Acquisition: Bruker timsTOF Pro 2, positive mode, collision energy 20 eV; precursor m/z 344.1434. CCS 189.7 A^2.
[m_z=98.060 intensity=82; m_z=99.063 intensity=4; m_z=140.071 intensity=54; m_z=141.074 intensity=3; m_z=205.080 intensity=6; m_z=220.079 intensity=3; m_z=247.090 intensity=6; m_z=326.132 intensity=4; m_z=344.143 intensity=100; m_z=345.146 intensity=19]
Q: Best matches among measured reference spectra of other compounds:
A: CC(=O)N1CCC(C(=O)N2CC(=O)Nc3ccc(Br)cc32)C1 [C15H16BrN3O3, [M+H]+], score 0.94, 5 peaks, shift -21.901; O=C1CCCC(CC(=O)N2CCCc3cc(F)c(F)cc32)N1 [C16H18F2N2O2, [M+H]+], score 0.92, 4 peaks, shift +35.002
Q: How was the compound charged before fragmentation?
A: [M+H]+
Q: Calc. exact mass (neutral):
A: 343.1354
Q: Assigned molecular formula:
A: C18H21N3O2S
Q: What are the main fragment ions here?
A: 326.132 C18H20N3OS+, 247.090 C13H15N2OS+, 205.080 C11H13N2S+, 140.071 C7H10NO2+, 98.060 C5H8NO+
Q: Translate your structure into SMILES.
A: C1CC(=O)NC(CC(=O)Nc2nc3c4c(ccc3s2)CCCC4)C1
